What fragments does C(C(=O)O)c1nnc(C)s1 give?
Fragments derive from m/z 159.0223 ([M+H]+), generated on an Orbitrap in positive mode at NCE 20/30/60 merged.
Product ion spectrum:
peak_list = [(42.034, 0.16), (46.995, 0.09), (58.995, 0.28), (61.010, 0.09), (63.997, 0.40), (79.021, 1.00), (113.017, 0.13, "C4H5N2S+"), (115.032, 0.18, "C4H7N2S+"), (131.027, 0.19, "C4H7N2OS+"), (159.022, 0.55, "C5H7N2O2S+")]
